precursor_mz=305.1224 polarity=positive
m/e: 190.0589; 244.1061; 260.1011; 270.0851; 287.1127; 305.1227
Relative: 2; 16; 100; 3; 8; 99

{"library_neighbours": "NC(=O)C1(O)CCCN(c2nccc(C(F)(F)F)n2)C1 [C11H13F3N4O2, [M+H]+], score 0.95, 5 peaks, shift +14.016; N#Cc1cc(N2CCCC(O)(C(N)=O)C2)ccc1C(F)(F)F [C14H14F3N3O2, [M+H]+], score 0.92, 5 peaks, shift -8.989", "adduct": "[M+H]+", "neutral_mass": "304.1147", "formula": "C12H15F3N4O2", "neutral_losses": "H2O (water) to 287.1127; CH3NO (formamide (or NH3 + CO)) to 260.1011", "smiles": "Cc1cc(C(F)(F)F)nc(N2CCCC(O)(C(N)=O)C2)n1", "instrument": "Bruker timsTOF Pro 2", "collision_energy": "20 eV", "ccs": "161.7"}
